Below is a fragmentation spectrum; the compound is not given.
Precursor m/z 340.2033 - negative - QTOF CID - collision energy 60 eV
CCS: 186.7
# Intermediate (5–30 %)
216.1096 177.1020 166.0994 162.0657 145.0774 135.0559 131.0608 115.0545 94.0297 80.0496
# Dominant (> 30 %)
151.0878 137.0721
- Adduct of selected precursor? [M-H]-
- Give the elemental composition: C20H27N3O2
- Double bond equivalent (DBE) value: 9
- Any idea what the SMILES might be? CN(C)C(=O)c1ccc(CN2CCCC2(CO)Cc2ccccc2)[nH]1
